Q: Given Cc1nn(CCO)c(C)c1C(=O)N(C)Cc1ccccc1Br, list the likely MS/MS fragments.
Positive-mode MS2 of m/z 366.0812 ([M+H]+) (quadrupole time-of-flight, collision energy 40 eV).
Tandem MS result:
**abundant (above 30% of base peak)** 168.965
**less abundant (5-30%)** 123.056, 167.082, 366.082
**low abundance (below 5%)** 149.072
